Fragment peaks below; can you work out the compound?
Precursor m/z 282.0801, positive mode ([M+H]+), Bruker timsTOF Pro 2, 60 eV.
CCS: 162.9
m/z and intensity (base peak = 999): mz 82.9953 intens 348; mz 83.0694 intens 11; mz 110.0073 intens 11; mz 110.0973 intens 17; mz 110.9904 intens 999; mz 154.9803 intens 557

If [M+H]+ is correct, the neutral compound is 282.0801 - 1.0073 = 281.0728 Da.
Accurate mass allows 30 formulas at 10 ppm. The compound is C13H15NO4S (+2.3 ppm, 7 rings plus double bonds).
Explained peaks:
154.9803 C6H3O3S+, loss of C7H13NO
110.9904 C5H3OS+, loss of C8H13NO3
82.9953 C4H3S+, loss of C9H13NO4
Possible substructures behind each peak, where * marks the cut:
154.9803 *C(=O)c1ccc(C(=O)O)s1
82.9953 *c1ccc(*)s1
Best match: 5-{octahydrocyclopenta[b][1,4]oxazine-4-carbonyl}thiophene-2-carboxylic acid (C13H15NO4S), SMILES O=C(O)c1ccc(C(=O)N2CCOC3CCCC32)s1
